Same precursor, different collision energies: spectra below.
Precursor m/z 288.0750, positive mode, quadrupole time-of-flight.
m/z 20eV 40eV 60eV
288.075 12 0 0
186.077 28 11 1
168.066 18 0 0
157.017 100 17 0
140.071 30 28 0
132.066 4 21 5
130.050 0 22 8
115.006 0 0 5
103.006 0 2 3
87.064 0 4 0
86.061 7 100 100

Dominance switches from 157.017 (C6H6ClN2O+) to 86.061 (C4H8NO+) across the collision energy range.
1. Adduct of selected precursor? [M+H]+
2. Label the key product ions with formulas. 186.077 C8H12NO4+, 168.066 C8H10NO3+, 157.017 C6H6ClN2O+, 140.071 C7H10NO2+, 132.066 C5H10NO3+, 130.050 C5H8NO3+, 86.061 C4H8NO+
3. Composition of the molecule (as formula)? C11H14ClN3O4
4. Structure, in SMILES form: O=C(O)C1COCCN1C(=O)CCn1cc(Cl)cn1
